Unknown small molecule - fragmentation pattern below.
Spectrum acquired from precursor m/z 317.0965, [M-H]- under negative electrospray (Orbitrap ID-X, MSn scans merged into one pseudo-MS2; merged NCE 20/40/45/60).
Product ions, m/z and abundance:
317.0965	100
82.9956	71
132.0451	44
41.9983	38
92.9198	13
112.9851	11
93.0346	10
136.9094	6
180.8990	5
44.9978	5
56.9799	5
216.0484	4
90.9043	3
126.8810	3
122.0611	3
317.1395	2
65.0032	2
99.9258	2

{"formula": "C16H18N2O3S", "groups": "amide, methoxy, benzene ring, thiophene", "smiles": "COCCNC(=O)Cc1ccc(NC(=O)c2ccsc2)cc1"}
